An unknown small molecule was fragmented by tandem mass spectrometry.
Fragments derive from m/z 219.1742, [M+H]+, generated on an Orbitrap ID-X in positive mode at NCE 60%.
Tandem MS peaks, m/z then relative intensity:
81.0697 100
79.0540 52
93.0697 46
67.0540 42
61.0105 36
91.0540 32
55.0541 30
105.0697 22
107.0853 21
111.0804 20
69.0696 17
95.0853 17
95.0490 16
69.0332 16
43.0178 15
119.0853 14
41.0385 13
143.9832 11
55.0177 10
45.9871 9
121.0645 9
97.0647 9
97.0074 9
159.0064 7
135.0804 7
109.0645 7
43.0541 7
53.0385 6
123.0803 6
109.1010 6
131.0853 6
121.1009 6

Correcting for [M+H]+, the parent compound comes out at 219.1742 - 1.0073 = 218.1669 Da.
Only C15H22O is consistent with the accurate mass at 5 ppm (-0.6 ppm, RDBE 5).
Consistent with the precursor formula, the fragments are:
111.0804 C7H11O+, loss of C8H12
107.0853 C8H11+, loss of C7H12O
105.0697 C8H9+, loss of C7H14O
93.0697 C7H9+, loss of C8H14O
91.0540 C7H7+, loss of C8H16O
81.0697 C6H9+, loss of C9H14O
79.0540 C6H7+, loss of C9H16O
67.0540 C5H7+, loss of C10H16O
55.0541 C4H7+, loss of C11H16O
Assign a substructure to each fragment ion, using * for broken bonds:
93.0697 *CCC(C*)C(=C)C
55.0541 *C(*)C(=C)C
Which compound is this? Nootkatone, C15H22O, SMILES C1(=O)C=C2CCC(C(=C)C)CC2(C)C(C)C1.
npclassifier: Terpenoids / Sesquiterpenoids
Name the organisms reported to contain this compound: Cyperus rotundus, Citrus maxima, Alpinia oxyphylla, Juniperus communis and others
